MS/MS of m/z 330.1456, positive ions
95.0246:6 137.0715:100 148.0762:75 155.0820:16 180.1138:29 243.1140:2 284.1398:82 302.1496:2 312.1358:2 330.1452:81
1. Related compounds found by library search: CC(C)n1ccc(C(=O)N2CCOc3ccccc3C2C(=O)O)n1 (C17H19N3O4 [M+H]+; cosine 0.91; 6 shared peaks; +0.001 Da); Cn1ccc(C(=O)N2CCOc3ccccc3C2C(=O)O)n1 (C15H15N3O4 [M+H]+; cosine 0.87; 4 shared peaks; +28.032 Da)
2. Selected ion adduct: [M+H]+
3. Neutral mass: 329.1376
4. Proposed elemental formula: C17H19N3O4
5. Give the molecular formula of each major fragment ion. 284.1398 C16H18N3O2+; 180.1138 C9H14N3O+; 148.0762 C9H10NO+; 137.0715 C7H9N2O+; 95.0246 C4H3N2O+
6. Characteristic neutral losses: CH2O2 (formic acid (or H2O + CO)) to 284.1398
7. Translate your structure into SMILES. CC(C)n1cnc(C(=O)N2CCOc3ccccc3C2C(=O)O)c1
8. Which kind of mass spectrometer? Bruker timsTOF Pro 2
9. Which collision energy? 20 eV
10. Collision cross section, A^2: 178.1
